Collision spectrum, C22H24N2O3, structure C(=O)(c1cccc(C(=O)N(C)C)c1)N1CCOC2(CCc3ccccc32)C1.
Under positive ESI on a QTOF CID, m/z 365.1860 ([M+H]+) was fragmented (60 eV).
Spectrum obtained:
**small peaks, up to 5%** 147.0680 [C9H9NO+], 191.0871
**mid-size peaks, 5 to 30%** 72.0451 [C3H6NO+], 77.0390 [C6H5+], 79.0550 [C6H7+], 91.0552 [C7H7+], 93.0704 [C7H9+], 105.0342 [C7H5O+], 105.0586 [C7H7N+], 118.0656 [C8H8N+], 149.0237
**big peaks, over 30%** 75.0239 [C6H3+], 103.0185 [C7H3O+], 120.0816 [C8H10N+], 127.0550 [C10H7+], 128.0629 [C10H8+], 129.0704 [C10H9+], 133.0293 [C8H5O2+], 148.0764 [C9H10NO+], 176.0714 [C10H10NO2+]
CCS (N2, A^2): 186.7
